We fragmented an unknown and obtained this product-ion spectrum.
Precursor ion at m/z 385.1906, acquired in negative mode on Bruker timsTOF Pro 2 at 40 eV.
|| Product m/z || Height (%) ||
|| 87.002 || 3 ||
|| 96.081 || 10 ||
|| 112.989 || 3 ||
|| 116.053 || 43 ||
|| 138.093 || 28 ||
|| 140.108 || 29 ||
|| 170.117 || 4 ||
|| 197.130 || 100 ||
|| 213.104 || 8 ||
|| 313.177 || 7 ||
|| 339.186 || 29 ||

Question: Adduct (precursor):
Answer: [M+HCOO]-
Question: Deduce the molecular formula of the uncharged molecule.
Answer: C16H28N4O2S
Question: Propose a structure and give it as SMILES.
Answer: CC1CC(CNC(=O)NCc2nnc(C(C)(C)C)s2)CC(C)O1
